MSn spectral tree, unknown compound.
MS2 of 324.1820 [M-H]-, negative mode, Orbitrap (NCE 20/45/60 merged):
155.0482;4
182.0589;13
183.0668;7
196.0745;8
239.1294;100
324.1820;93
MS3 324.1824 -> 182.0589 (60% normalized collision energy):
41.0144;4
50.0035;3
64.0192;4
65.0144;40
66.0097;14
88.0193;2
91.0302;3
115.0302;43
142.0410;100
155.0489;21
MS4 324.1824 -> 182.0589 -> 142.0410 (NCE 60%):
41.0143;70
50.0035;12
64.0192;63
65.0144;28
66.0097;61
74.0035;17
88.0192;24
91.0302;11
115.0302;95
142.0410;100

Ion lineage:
C18H22N5O- -(C8H16NO)-> C10H6N4- -(C2H2N)-> C8H4N3-
Formula: C18H23N5O
Smiles: CCCNC(=O)c1c(N)n(CC(C)C)c2nc3ccccc3nc12
